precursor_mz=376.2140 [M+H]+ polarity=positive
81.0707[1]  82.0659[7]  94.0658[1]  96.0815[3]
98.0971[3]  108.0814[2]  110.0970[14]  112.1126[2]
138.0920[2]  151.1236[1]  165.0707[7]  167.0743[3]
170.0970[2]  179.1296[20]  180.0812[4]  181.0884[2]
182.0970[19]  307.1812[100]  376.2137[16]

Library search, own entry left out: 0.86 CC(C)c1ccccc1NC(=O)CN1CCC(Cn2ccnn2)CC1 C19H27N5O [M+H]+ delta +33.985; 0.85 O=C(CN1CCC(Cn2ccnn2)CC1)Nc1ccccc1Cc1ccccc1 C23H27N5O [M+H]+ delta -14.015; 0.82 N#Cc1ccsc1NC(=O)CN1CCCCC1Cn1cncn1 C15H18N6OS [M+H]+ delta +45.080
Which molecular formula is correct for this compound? C22H25N5O
Main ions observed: 307.1812 C20H23N2O+; 182.0970 C13H12N+; 179.1296 C9H15N4+; 110.0970 C7H12N+; 82.0659 C5H8N+
Elucidated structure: O=C(CN1CCC(Cn2ccnn2)CC1)Nc1ccccc1-c1ccccc1
MS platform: Bruker timsTOF Pro 2
Which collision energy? stepped 20/40/60 eV
Collision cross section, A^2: 195.5
